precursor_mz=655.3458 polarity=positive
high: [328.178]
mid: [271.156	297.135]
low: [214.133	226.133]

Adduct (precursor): [2M+H]+. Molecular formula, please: C17H21N5O2. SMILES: CNC(=O)NCC(=O)Nc1ccc(-c2ncc3n2CCCC3)cc1. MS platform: Bruker timsTOF Pro 2. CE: 20/40/60 eV combined. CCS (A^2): 257.9.
